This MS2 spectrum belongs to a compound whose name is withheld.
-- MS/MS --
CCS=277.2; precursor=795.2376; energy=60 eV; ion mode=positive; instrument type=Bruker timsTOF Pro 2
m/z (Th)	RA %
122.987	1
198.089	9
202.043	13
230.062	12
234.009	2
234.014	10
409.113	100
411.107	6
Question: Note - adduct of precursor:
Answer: [2M+Na]+
Question: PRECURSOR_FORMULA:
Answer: C38H44N8NaO2S4+
Question: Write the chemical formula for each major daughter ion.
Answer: 230.062 C11H13NNaOS+, 198.089 C11H13NNaO+
Question: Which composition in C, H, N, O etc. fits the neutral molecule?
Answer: C19H22N4OS2
Question: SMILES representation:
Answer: c1(CC)ccc(NC(=O)C(C)Sc2nncn2CCc2cccs2)cc1
